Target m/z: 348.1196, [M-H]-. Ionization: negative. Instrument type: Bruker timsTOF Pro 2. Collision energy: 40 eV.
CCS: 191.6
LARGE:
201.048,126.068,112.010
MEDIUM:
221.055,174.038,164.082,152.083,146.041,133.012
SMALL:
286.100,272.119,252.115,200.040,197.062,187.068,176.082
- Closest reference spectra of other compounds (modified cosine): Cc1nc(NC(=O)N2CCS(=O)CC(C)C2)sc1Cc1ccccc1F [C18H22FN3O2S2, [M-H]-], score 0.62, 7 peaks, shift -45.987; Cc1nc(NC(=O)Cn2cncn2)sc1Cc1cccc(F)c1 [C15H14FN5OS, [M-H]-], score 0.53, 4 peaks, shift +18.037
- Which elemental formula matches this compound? C17H20FN3O2S
- Precursor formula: C17H19FN3O2S-
- double_bond_equivalents: 9
- Structure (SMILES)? CC(=O)NC(C)(C)C(=O)Nc1nc(C)c(Cc2ccccc2F)s1
